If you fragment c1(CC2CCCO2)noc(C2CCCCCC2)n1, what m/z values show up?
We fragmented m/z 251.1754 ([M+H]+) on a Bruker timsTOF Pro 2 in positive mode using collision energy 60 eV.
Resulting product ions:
strong (>30%): 65.039 68.013 80.050 82.065 83.061 85.040 92.050 97.076 110.061
medium (5-30%): 67.042 67.054 68.050 69.058 77.039 95.058 109.076
Collision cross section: 159.0
